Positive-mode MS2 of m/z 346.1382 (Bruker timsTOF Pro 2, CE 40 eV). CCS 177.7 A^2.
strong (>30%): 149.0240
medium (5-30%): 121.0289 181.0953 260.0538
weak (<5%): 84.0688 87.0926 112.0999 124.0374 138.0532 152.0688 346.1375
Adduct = [M+H]+
Formula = C15H18F3N3O3
Smiles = c1cc(C(=O)NCC(N2CCNCC2)C(F)(F)F)ccc1C(=O)O
Name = 4-{[3,3,3-trifluoro-2-(piperazin-1-yl)propyl]carbamoyl}benzoic acid
